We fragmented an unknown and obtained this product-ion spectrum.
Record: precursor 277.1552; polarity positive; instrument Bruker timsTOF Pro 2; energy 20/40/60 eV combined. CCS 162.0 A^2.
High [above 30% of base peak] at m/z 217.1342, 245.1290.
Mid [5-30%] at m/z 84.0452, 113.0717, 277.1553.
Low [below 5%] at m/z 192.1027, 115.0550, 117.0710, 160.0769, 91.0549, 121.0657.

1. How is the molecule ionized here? [M+H]+
2. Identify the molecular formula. C15H20N2O3
3. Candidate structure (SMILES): C1CN(C(=O)NCC(C)(C(=O)OC)c2ccccc2)C1
